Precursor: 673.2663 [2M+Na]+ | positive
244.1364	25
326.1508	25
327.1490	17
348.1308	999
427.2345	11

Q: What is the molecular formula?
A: C16H18F3N3O
Q: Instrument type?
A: Bruker timsTOF Pro 2
Q: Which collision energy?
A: 40 eV
Q: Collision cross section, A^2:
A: 246.3
